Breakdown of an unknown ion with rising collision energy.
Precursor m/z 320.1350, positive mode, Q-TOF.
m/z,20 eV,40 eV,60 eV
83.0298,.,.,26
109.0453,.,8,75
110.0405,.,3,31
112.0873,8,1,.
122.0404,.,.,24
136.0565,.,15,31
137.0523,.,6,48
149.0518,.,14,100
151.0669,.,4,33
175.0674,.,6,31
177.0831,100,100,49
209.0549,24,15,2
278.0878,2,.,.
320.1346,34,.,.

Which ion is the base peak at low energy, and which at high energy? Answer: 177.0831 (C10H10FN2+) and 149.0518 (C8H6FN2+), respectively.
1. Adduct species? [M+H]+
2. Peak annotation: 209.0549 C10H10FN2S+; 177.0831 C10H10FN2+; 175.0674 C10H8FN2+; 151.0669 C8H8FN2+; 149.0518 C8H6FN2+; 137.0523 C7H6FN2+; 109.0453 C7H6F+
3. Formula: C15H18FN5S
4. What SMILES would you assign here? CCn1c(CSc2nncn2C(C)C)nc2c(F)cccc21
